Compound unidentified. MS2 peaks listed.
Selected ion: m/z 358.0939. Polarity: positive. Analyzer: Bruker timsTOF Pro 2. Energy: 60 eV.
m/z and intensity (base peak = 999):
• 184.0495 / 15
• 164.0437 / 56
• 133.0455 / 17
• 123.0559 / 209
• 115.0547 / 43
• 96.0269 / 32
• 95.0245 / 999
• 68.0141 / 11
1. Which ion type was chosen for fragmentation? [M+H]+
2. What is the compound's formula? C16H15ClF3N3O
3. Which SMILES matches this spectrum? CCn1cc(C(=O)NC2(c3cc(C(F)(F)F)ccc3Cl)CC2)cn1
